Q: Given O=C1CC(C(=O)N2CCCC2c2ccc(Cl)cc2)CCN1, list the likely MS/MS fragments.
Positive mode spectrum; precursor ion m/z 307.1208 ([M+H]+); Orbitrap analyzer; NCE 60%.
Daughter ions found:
+++ (> 30 %): 55.0176 55.0540 98.0598 129.0697 130.0775 165.0466
++ (5–30 %): 69.0332 70.0648 80.0492 115.0540 125.0150 126.0547 128.0619
+ (≤ 5 %): 163.0309
